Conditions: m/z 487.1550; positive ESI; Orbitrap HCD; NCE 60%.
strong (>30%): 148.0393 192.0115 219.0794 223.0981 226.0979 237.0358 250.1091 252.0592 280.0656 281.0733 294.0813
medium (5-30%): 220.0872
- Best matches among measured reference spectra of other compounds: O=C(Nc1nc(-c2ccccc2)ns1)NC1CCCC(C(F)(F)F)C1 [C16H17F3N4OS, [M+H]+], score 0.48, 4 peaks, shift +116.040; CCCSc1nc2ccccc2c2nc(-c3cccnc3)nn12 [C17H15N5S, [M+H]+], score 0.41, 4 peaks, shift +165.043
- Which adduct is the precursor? [M+H]+
- Formulas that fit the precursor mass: C25H22N6O3S (+0.6 ppm), C17H23F5N6O3S (+1.0 ppm), C13H25F2N10O4PS (-1.9 ppm), C23H19FN10S (-4.5 ppm); 200 CHNOPSFCl formulas within 5 ppm
- Determine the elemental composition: C25H22N6O3S
- MS2 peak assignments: 294.0813 C15H12N5S+; 280.0656 C14H10N5S+; 250.1091 C14H12N5+; 192.0115 C9H6NO2S+; 148.0393 C8H6NO2+
- RDB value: 18
- Inferred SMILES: CCOC(=O)c1ccccc1NC(=O)CSc1nnc2c3cc(-c4ccc(C)cc4)nn3ccn12
